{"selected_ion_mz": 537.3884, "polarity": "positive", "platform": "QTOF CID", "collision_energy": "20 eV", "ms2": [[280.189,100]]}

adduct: [2M+Na]+
formula: C14H27NO3
rdbe: 2
